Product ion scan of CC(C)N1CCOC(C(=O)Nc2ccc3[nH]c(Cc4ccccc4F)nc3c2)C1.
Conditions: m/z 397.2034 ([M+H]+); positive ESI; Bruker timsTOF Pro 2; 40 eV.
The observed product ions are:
medium (5–30 %): [355.1580, 254.1085]
large (> 30 %): [128.1074, 86.0603, 242.1095, 268.0885, 397.2035]
